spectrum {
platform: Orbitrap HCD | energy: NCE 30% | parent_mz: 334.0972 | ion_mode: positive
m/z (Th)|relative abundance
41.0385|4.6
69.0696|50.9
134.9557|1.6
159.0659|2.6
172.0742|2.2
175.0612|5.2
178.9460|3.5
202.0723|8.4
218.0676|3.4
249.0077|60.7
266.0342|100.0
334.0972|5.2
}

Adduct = [M+H]+
Neutral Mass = 333.0896
Formula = C14H15N5O3S
Rdbe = 10
Groups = amide; sulfonamide; benzene ring
Smiles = CC1(NC(=O)c2ccc3c(c2)S(=O)(=O)Nc2ncnn2-3)CCC1
